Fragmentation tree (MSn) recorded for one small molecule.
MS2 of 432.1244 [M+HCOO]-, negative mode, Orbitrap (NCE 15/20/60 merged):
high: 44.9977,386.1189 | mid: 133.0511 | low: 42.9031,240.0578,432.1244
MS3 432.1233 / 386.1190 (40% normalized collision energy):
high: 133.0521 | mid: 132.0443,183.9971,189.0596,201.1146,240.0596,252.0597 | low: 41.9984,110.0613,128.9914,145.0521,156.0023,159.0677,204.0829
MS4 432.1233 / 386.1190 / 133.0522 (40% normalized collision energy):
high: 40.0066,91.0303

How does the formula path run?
C20H20ClFN5O3-, minus CH2O2 gives C19H18ClFN5O-, minus C13H13ClFNO gives C6H5N4-
FORMULA	C19H19ClFN5O
SMILES	O=C(NCc1ccc(F)c(Cl)c1)C1CCN(c2nnc3ccccn23)CC1
NAME	N-[(3-CHLORO-4-FLUOROPHENYL)METHYL]-1-{[1,2,4]TRIAZOLO[4,3-A]PYRIDIN-3-YL}PIPERIDINE-4-CARBOXAMIDE
